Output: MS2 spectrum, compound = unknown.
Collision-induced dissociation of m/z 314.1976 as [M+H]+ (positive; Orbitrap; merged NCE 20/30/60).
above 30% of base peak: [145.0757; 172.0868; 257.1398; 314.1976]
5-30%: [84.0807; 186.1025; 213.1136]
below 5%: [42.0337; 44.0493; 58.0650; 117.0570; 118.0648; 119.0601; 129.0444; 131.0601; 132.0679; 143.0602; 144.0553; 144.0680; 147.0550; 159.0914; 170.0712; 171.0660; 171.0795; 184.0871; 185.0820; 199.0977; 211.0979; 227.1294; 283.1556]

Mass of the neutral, [M+H]+ basis: 314.1976 - 1.0073 = 313.1903 Da
My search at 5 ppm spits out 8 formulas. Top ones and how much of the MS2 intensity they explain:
C17H23N5O +0.2 ppm, 58%
C9H25ClFN9 -0.7 ppm, 42%
C9H27N7O3S +2.3 ppm, 14%
C14H24FN5O2 -3.4 ppm, 50%
C12H23F4N5 +4.4 ppm, 9%
On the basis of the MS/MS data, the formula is C17H23N5O (+0.2 ppm; 9 rings and double bonds).
Subformula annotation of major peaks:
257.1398 C14H17N4O+, loss of C3H7N
213.1136 C12H13N4+, loss of C5H11NO
186.1025 C11H12N3+, loss of C6H12N2O
172.0868 C10H10N3+, loss of C7H14N2O
84.0807 C5H10N+, loss of C12H14N4O
In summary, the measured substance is CN1CCN(c2nc3ccccc3nc2N2CCOCC2)CC1, of composition C17H23N5O.
